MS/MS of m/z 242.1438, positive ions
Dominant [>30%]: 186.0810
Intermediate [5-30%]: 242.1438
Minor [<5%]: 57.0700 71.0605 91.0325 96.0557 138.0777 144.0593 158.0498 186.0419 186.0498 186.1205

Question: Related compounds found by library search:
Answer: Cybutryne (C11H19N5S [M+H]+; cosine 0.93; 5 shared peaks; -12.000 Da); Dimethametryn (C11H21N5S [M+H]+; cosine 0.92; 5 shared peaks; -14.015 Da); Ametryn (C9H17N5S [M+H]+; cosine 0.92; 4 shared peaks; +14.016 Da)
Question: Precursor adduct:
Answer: [M+H]+
Question: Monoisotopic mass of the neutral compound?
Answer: 241.1361
Question: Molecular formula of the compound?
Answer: C10H19N5S
Question: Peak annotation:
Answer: 186.0810 C6H12N5S+
Question: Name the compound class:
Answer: Triazines / 1,3,5-triazines
Question: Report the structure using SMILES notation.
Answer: CCNc1nc(NC(C)(C)C)nc(SC)n1
Question: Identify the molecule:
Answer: Terbutryn
Question: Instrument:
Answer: Orbitrap ID-X
Question: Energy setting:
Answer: 30% (normalized)
